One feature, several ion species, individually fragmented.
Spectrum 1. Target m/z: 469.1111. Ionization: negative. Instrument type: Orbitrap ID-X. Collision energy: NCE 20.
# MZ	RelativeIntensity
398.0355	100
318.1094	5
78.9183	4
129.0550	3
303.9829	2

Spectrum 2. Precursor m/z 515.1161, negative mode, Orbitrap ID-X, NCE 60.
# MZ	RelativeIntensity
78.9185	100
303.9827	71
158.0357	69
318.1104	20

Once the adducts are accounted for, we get 470.1184 from 469.1111 as [M-H]-; 470.1179 from 515.1161 as [M+HCOO]-.
1. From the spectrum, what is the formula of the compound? C20H23BrN8O
2. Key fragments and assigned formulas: from the [M+HCOO]- precursor, 318.1104 C16H12N7O-, 303.9827 C11H7BrN5O-, 78.9185 Br-
3. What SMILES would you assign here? O=C(Nc1cccc(Nc2ncc(Br)c(NCCc3cnc[nH]3)n2)c1)N1CCCC1
